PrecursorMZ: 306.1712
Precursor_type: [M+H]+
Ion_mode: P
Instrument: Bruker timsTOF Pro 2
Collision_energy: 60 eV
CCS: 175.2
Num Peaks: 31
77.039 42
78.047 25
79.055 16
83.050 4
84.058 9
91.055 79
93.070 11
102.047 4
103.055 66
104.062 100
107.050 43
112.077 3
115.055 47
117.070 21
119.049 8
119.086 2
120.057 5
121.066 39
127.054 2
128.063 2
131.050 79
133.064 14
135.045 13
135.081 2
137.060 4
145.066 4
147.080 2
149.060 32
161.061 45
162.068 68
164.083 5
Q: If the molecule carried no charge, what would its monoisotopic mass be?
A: 305.1627
Q: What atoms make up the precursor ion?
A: C17H24NO4+
Q: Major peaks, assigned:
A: 162.068 C10H10O2+, 161.061 C10H9O2+, 131.050 C9H7O+, 115.055 C9H7+, 107.050 C7H7O+, 104.062 C8H8+, 103.055 C8H7+, 91.055 C7H7+
Q: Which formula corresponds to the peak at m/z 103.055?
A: C8H7+
Q: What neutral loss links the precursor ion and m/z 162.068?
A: C7H14NO2
Q: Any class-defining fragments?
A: 91.055 = benzyl/tropylium, 77.039 = phenyl
Q: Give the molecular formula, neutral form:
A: C17H23NO4
Q: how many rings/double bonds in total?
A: 7
Q: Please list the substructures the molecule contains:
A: amide, methoxy, benzene ring
Q: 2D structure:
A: CC=Cc1ccc(OCC(=O)NCC2CCCO2)c(OC)c1
